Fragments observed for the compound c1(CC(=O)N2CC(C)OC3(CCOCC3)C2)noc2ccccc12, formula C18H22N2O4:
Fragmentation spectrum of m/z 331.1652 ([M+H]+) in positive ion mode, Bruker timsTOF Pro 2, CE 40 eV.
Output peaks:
major: m/z 132.0450
moderate: m/z 77.0389 79.0545 97.0653 104.0500 110.0972 111.0685 124.1123 154.1235 160.0399 172.1337 199.0877 217.0981 313.1546
minor: m/z 102.0344 122.0968 126.1280 150.0559 159.0556 200.0707
CCS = 180.2
